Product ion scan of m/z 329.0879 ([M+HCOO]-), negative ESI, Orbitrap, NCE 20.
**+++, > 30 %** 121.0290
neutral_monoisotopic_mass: 284.0896
Which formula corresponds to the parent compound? C13H16O7
Which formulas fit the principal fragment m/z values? 121.0290 C7H5O2-
Compound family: Carbohydrates and carbohydrate conjugates
Report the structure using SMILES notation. O=Cc1ccc(OC2OC(CO)C(O)C(O)C2O)cc1
Identified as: Helicide
